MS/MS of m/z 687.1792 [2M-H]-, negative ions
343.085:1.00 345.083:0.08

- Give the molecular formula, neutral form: C18H17ClN2O3
- Report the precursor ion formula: C36H33Cl2N4O6-
- Anyone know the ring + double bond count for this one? 11
- Instrument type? Bruker timsTOF Pro 2
- Collision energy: 20 eV
- Collision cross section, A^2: 256.5
